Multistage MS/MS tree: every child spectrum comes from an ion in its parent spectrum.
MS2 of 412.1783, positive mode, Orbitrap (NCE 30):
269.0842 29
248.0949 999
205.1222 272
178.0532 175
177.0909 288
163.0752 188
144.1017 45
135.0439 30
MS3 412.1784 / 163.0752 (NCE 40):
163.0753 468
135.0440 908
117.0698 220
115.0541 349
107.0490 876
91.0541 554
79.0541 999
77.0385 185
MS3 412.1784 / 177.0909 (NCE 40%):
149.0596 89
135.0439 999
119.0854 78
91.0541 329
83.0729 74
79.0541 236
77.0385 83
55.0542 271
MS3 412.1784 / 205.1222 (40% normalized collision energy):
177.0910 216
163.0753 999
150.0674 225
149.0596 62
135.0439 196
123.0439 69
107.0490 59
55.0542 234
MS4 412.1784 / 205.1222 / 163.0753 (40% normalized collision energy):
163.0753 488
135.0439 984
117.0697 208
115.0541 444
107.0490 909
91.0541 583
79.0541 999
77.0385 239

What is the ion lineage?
C20H30NO6S+, minus C10H19NO4S gives C10H11O2+
C20H30NO6S+, minus C9H17NO4S gives C11H13O2+
C20H30NO6S+, minus C7H13NO4S gives C13H17O2+, minus C3H6 gives C10H11O2+
1. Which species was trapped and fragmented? [M+H]+
2. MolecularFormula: C20H29NO6S
3. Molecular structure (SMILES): COC(=O)C1CCN(S(=O)(=O)CCCOc2cccc3c2OC(C)(C)C3)CC1
